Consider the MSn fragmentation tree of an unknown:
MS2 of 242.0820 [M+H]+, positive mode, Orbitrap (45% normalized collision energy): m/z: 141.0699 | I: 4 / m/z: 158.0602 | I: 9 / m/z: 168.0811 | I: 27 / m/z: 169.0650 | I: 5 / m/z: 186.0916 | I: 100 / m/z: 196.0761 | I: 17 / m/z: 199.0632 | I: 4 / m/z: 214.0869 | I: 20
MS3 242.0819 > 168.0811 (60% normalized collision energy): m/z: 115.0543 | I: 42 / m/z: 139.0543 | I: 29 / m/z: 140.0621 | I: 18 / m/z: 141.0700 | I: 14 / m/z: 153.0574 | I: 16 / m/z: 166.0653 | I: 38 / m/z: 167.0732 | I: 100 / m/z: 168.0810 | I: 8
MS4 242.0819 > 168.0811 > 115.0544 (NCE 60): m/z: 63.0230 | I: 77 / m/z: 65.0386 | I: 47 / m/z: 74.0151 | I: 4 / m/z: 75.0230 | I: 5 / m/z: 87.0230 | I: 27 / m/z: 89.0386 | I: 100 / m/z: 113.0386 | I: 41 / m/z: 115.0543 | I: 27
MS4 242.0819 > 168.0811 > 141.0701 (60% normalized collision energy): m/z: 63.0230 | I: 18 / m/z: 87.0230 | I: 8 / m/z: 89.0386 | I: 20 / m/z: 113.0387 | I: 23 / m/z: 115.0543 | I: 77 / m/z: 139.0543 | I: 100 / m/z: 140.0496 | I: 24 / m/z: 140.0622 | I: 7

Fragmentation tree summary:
C14H12NO3+ -(C2H2O3)-> C12H10N+ -(C3H3N)-> C9H7+
C14H12NO3+ -(C2H2O3)-> C12H10N+ -(CHN)-> C11H9+
FORMULA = C14H11NO3
SMILES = CC1(C)C(=O)NC2=C1C(=O)C(=O)c1ccccc12
